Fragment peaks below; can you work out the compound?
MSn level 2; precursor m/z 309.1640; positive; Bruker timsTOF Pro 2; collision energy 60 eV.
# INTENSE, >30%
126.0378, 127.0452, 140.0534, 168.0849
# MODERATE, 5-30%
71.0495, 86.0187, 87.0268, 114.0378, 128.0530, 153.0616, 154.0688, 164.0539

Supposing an [M+H]+ ion, M works out to 309.1640 - 1.0073 = 308.1567 Da.
Candidates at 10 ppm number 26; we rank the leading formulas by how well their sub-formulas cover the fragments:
C16H24N2O2S +2.8 ppm, 100%
C13H25FN2O3S -0.9 ppm, 99%
C9H21FN8OS +7.8 ppm, 99%
C9H24N8S2 +0.6 ppm, 96%
C11H25ClN6S +5.6 ppm, 96%
Fragment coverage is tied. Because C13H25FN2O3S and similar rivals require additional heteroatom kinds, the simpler C16H24N2O2S is chosen (+2.8 ppm; RDBE 6).
Consistent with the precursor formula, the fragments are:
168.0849 C9H14NS+, loss of C7H11NO2
140.0534 C7H10NS+, loss of C9H15NO2
128.0530 C6H10NS+, loss of C10H15NO2
127.0452 C6H9NS+, loss of C10H16NO2
126.0378 C6H8NS+, loss of C10H17NO2
Parts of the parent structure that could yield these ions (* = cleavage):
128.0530 *C(*)c1nc(C)c(C)s1
127.0452 *C(*)c1nc(C)c(C)s1
126.0378 *C(*)c1nc(C)c(C)s1
This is 2-(1-{[3-(4,5-dimethyl-1,3-thiazol-2-yl)piperidin-1-yl]methyl}cyclopropyl)acetic acid (C16H24N2O2S): Cc1nc(C2CCCN(CC3(CC(=O)O)CC3)C2)sc1C
